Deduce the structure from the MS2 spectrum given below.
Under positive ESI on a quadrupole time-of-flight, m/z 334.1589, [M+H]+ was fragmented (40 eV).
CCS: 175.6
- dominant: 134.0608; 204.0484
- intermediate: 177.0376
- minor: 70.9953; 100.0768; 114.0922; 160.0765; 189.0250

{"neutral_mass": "333.1511", "formula": "C17H23N3O2S", "smiles": "COc1ccc(-c2nc(CNCC3CN(C)CCO3)cs2)cc1", "name": "{[2-(4-methoxyphenyl)-1,3-thiazol-4-yl]methyl}[(4-methylmorpholin-2-yl)methyl]amine"}
